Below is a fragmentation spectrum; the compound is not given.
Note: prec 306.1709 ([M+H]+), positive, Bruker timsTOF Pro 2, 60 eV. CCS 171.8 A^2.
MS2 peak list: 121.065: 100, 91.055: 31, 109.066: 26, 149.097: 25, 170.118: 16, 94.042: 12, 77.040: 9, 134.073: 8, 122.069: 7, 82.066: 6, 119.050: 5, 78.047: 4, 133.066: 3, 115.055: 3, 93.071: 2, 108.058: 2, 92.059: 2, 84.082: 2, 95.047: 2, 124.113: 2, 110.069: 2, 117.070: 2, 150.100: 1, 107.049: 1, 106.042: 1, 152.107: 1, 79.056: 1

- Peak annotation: 121.065 C8H9O+, 109.066 C7H9O+, 91.055 C7H7+
- Looking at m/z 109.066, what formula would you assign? C7H9O+
- Predicted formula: C17H23NO4
- Calculate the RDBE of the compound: 7
- Functional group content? carboxylic acid; amide; methoxy; benzene ring; piperidine
- Structure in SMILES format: COc1ccc(C(C)(C)C(=O)N2CCC(C(=O)O)CC2)cc1
- Library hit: 1-[2-(4-methoxyphenyl)-2-methylpropanoyl]piperidine-4-carboxylic acid
